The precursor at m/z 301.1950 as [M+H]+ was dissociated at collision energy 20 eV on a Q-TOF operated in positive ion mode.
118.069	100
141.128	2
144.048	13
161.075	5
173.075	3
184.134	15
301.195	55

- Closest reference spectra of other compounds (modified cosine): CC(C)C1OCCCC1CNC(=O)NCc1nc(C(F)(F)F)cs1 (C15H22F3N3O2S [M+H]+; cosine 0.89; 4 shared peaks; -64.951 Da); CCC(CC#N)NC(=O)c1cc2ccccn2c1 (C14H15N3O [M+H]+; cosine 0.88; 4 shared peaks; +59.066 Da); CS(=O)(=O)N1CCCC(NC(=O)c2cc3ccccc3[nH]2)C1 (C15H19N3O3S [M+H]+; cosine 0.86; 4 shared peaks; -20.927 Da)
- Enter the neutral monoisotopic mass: 300.1871
- Give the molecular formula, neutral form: C15H28N2O2S
- Peak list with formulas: 184.134 C10H18NO2+; 161.075 C6H13N2OS+; 144.048 C6H10NOS+; 118.069 C5H12NS+
- Which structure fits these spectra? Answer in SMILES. CC(C)C1OCCCC1CNC(=O)N1CCCSCC1
